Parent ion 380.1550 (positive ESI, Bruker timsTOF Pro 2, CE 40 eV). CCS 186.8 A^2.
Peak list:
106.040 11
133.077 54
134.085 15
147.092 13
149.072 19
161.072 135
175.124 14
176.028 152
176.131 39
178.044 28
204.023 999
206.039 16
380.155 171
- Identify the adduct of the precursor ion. [M+H]+
- Which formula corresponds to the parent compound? C20H21N5OS
- Compound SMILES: Cc1nc(-c2ncccn2)sc1C(=O)N1CC(C)CN(C)c2ccccc21
